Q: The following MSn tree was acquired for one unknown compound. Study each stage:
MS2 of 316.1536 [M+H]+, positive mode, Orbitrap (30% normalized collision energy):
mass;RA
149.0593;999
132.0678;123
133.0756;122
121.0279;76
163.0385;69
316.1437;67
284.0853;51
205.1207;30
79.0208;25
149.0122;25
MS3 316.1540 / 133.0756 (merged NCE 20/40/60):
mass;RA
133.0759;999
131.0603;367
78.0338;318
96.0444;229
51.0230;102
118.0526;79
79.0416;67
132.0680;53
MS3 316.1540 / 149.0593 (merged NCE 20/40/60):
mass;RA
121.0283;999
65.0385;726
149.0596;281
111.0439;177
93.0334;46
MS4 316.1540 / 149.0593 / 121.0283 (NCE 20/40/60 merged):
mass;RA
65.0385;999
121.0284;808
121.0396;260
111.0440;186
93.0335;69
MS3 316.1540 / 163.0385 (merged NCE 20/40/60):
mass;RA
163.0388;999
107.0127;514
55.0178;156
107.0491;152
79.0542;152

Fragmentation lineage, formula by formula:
C18H22NO4+, minus C9H13NO2 gives C9H9O2+, minus C2H4 gives C7H5O2+
C18H22NO4+, minus C9H15NO gives C9H7O3+
Elemental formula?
C18H21NO4
Any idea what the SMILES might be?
CCOc1ccc(C(=O)NCC(O)(c2ccco2)C2CC2)cc1
